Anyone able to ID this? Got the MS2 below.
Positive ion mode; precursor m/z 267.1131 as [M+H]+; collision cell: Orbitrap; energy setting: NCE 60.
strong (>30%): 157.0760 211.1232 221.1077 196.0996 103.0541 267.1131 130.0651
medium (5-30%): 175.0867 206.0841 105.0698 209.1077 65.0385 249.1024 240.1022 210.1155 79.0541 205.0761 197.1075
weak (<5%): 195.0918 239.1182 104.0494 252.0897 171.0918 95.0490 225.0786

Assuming [M+H]+, what neutral mass results? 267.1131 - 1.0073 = 266.1058 Da.
Within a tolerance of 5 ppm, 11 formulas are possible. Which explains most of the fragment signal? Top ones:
C7H16FN6O2P +0.7 ppm, 99%
C16H14N2O2 +1.1 ppm, 100%
C13H15FN2O3 -3.2 ppm, 51%
C11H15ClN6 +4.3 ppm, 46%
Tie-break: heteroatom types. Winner C16H14N2O2 (+1.1 ppm, RDBE 11); runner-up C7H16FN6O2P needs more element kinds.
Assigned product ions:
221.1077 C15H13N2+, loss of CH2O2
209.1077 C14H13N2+, loss of C2H2O2
206.0841 C14H10N2+, loss of C2H5O2
157.0760 C10H9N2+, loss of C6H6O2
65.0385 C5H5+, loss of C11H10N2O2
Here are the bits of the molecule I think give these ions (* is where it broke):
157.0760 *c1cnc2cc(C)c(C)cc2n1
Identified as Tyrphostin AG1433 (C16H14N2O2); SMILES: n1cc(-c2ccc(O)c(O)c2)nc2cc(C)c(C)cc12
